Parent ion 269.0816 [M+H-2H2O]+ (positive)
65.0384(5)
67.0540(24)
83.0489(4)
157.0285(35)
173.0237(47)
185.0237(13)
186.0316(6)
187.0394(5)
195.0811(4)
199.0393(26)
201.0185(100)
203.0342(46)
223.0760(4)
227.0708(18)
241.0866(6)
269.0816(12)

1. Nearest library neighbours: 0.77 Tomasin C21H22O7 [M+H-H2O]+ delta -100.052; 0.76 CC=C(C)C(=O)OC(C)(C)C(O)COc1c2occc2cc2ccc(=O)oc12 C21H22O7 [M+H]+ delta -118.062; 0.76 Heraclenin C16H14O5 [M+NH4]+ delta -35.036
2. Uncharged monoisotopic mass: 304.0947
3. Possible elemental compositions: C9H22ClN2O5P (-0.1 ppm), C14H16ClF3N2 (+0.1 ppm), C9H22ClFN4S2 (-1.3 ppm), C16H16O6 (+2.5 ppm); 28 CHNOPSFCl formulas within 5 ppm
4. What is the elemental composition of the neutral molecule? C16H16O6
5. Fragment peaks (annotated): 203.0342 C11H7O4+; 201.0185 C11H5O4+; 199.0393 C12H7O3+; 173.0237 C10H5O3+; 157.0285 C10H5O2+
6. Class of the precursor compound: Furanocoumarins
7. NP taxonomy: Shikimates and Phenylpropanoids > Coumarins
8. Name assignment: Heraclenol
9. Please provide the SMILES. CC(C)(O)C(O)COc1c2occc2cc2ccc(=O)oc12
10. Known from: Skimmia laureola, Rhadinothamnus rudis and 9 more
11. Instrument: Orbitrap ID-X
12. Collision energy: 30% (normalized)
